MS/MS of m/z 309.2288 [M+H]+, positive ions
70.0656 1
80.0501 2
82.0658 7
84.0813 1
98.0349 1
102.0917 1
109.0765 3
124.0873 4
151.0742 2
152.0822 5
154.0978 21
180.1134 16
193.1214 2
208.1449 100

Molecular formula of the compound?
C16H28N4O2
Top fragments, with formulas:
208.1449 C11H18N3O+; 180.1134 C9H14N3O+; 154.0978 C7H12N3O+; 152.0822 C7H10N3O+; 82.0658 C5H8N+
Substructure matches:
tertiary amine; piperidine; morpholine
Chemical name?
4-[1-(5-tert-butyl-1,2,4-oxadiazol-3-yl)piperidin-4-yl]-2-methylmorpholine
Putative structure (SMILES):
CC1CN(C2CCN(c3noc(C(C)(C)C)n3)CC2)CCO1
Which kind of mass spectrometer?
Bruker timsTOF Pro 2
Energy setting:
40 eV
Collision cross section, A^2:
174.4
